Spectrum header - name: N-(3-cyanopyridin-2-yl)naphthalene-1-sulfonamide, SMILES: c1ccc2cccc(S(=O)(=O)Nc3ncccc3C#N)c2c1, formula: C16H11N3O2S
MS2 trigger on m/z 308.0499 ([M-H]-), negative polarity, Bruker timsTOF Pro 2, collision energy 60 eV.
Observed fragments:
peak_mz, rel. int., Ion
65.015, 4, 
74.004, 2, C5N-
89.015, 9, C5HN2-
116.025, 100, C6H2N3-
118.041, 5, C6H4N3-
142.066, 19, 
143.051, 6, 
166.066, 2, 
191.061, 10, 
217.077, 3, 
